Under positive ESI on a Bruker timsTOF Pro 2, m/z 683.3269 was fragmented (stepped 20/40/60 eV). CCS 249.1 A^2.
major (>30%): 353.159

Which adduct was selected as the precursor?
[2M+Na]+
Identify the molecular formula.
C17H22N4O3
What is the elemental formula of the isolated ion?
C34H44N8NaO6+
